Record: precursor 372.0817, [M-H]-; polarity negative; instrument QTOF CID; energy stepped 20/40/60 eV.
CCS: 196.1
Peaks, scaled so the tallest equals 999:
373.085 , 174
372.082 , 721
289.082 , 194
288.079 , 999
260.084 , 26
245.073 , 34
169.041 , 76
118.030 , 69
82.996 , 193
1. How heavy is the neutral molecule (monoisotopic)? 373.0885
2. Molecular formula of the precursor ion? C21H14N3O2S-
3. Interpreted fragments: 288.079 C17H10N3O2-; 245.073 C16H9N2O-; 169.041 C10H5N2O-; 118.030 C7H4NO-; 82.996 C4H3S-
4. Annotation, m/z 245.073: C16H9N2O-
5. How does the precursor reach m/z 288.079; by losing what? C4H4S
6. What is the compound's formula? C21H15N3O2S
7. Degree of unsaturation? 16
8. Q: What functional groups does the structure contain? amide, benzene ring, pyridine, thiophene
9. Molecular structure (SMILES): O=C(Nc1cnc2ccccc2c1)c1cccc(NC(=O)c2cccs2)c1
